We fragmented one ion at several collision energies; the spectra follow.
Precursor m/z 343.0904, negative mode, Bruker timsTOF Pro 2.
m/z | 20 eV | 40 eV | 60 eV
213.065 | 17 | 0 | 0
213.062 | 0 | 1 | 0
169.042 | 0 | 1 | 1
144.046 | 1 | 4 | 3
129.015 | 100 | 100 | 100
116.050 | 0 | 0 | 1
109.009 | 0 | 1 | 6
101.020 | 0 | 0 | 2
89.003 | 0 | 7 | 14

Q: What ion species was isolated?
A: [M-H]-
Q: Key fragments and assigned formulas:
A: 213.065 C12H9N2O2-; 129.015 C6H3F2O-; 89.003 C6HO-
Q: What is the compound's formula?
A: C18H14F2N2O3
Q: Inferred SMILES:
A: Fc1cc(OCCNC(=O)c2cc3ccccc3c(=O)[nH]2)ccc1F
